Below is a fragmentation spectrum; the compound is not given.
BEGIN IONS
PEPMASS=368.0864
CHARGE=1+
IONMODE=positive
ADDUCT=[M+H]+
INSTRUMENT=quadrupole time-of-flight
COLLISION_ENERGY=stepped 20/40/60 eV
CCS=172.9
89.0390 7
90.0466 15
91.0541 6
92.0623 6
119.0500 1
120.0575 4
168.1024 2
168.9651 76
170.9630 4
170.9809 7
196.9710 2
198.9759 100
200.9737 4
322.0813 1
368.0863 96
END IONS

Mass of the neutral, [M+H]+ basis: 368.0864 - 1.0073 = 367.0791 Da
Allowing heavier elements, C17H22BrNO3 fits at +2.2 ppm (RDBE 7).
Can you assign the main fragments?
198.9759 C8H8BrO+, loss of C9H15NO2
170.9809 C7H8Br+, loss of C10H15NO3
168.9651 C7H6Br+, loss of C10H17NO3
120.0575 C8H8O+, loss of C9H15BrNO2
92.0623 C7H8+, loss of C10H15BrNO3
91.0541 C7H7+, loss of C10H16BrNO3; benzyl/tropylium
90.0466 C7H6+, loss of C10H17BrNO3
89.0390 C7H5+, loss of C10H18BrNO3
Fragments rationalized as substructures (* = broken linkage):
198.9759 *Cc1cc(Br)ccc1OC
170.9809 *Cc1cc(Br)ccc1*
168.9651 *Cc1cc(Br)ccc1*
120.0575 *Cc1cc(*)ccc1OC
Best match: COc1ccc(Br)cc1CN1C(C(=O)O)CC2CCCCC21 [C17H22BrNO3]
